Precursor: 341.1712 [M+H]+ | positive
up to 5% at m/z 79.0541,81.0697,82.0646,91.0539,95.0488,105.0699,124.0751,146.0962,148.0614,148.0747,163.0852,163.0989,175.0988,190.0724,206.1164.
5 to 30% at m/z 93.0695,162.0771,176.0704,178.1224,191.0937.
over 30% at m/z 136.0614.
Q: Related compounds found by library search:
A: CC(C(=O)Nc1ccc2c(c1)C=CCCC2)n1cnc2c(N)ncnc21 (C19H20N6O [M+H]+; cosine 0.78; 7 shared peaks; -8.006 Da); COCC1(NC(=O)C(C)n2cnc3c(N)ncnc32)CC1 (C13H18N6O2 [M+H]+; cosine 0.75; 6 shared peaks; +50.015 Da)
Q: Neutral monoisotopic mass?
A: 340.1648
Q: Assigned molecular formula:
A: C17H20N6O2
Q: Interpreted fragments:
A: 162.0771 C7H8N5+; 136.0614 C5H6N5+; 93.0695 C7H9+
Q: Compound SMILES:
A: COc1c(C)ccc(NC(=O)C(C)n2cnc3c(N)ncnc32)c1C
Q: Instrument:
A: Orbitrap ID-X
Q: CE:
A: NCE 45
